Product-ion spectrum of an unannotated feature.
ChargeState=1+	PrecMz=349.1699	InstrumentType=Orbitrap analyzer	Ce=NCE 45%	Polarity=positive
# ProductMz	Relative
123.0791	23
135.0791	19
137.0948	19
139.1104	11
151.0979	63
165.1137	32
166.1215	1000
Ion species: [M+H]+
Write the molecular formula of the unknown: C17H24N4O2S
Which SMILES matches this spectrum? c1(N(C)C)nc(C)c(NS(=O)(=O)c2cc(C)c(C)cc2C)c(C)n1
